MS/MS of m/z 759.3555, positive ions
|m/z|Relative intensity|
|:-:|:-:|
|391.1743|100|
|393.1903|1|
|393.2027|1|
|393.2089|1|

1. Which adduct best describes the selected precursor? [2M+Na]+
2. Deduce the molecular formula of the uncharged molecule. C20H24N4O3
3. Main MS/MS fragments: 391.1743 C20H24N4NaO3+
4. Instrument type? Bruker timsTOF Pro 2
5. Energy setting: 20/40/60 eV combined
6. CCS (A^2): 268.4
